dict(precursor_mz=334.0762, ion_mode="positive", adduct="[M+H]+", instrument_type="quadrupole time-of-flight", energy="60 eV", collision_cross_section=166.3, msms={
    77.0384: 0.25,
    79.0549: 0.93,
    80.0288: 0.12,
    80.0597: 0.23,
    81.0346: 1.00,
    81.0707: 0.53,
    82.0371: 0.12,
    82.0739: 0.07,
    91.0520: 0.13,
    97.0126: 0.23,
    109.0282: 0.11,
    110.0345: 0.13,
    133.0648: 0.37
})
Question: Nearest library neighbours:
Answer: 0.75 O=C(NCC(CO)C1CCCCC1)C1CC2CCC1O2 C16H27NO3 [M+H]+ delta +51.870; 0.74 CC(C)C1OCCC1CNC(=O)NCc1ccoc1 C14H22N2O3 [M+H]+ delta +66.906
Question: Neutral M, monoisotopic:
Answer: 333.0705
Question: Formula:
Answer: C13H19NO5S2
Question: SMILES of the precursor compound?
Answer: CS(=O)(=O)c1ccccc1S(=O)(=O)NC1CCCOCC1
Question: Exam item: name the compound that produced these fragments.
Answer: 2-methanesulfonyl-N-(oxepan-4-yl)benzene-1-sulfonamide
